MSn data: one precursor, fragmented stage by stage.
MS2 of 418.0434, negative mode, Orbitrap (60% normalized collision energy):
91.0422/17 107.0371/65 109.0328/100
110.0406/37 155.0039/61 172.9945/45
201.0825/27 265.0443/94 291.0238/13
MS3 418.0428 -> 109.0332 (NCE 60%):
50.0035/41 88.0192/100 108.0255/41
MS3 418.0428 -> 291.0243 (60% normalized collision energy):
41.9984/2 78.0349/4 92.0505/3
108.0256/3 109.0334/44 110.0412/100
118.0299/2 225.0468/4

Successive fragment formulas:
C19H14ClFN3O3S- -(C6H6ClN)-> C13H8FN2O3S-
adduct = [M-H]-
formula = C19H15ClFN3O3S
smiles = O=C(Nc1ccc(Cl)cc1)Nc1ccc(S(=O)(=O)Nc2ccc(F)cc2)cc1
